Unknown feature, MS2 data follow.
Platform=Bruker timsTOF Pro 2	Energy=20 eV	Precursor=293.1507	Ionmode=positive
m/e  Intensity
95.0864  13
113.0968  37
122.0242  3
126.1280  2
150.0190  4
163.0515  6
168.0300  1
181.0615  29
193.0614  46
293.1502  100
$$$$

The [M+H]+ assignment implies a neutral mass of 293.1507 - 1.0073 = 292.1434 Da.
Candidates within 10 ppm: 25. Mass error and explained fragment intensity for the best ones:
C8H20N8O2S +1.5 ppm, 98%
C13H25O5P -1.8 ppm, 93%
C15H20N2O4 +3.8 ppm, 100%
Tie-break: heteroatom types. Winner C15H20N2O4 (+3.8 ppm, RDBE 7); runner-up C8H20N8O2S needs more element kinds.
With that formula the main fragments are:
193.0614 C9H9N2O3+, loss of C6H12O
181.0615 C8H9N2O3+, loss of C7H12O
163.0515 C8H7N2O2+, loss of C7H14O2
150.0190 C7H4NO3+, loss of C8H17NO
122.0242 C6H4NO2+, loss of C9H17NO2
113.0968 C7H13O+, loss of C8H8N2O3
95.0864 C7H11+, loss of C8H10N2O4
Substructures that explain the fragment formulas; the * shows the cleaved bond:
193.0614 *CN(C)C(=O)c1ccc(C(=O)O)cn1
181.0615 *N(C)C(=O)c1ccc(C(=O)O)cn1
163.0515 *C(=O)c1ccc(C(=O)N(*)C)nc1
150.0190 *C(=O)c1ccc(C(=O)O)cn1
The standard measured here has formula C15H20N2O4 and structure CN(CCC1CCOCC1)C(=O)c1ccc(C(=O)O)cn1.
